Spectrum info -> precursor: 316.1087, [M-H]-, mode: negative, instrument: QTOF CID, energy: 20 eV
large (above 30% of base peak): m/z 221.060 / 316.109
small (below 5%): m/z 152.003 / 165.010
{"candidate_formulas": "C14H16ClN7 (+1.3 ppm), C10H24ClN3O4S (-5.1 ppm), C17H14F3N3 (+6.3 ppm); 51 CHNOPSFCl formulas within 10 ppm", "formula": "C14H16ClN7", "precursor_ion": "C14H15ClN7-", "fragments": "221.060 C10H10ClN4-", "smiles": "Cc1nc(CN2CCN(c3ncc(C#N)cc3Cl)CC2)n[nH]1", "name": "5-chloro-6-{4-[(5-methyl-1H-1,2,4-triazol-3-yl)methyl]piperazin-1-yl}pyridine-3-carbonitrile"}
